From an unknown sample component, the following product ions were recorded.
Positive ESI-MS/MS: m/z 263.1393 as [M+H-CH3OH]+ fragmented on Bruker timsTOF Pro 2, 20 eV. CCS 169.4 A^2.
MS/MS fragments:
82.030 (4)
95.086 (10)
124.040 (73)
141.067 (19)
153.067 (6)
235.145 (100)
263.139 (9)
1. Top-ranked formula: C15H22N2O4
2. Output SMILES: COC(=O)C1(CNC(=O)c2c(C)noc2C)CCCCC1
3. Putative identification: methyl 1-{[(3,5-dimethyl-1,2-oxazol-4-yl)formamido]methyl}cyclohexane-1-carboxylate
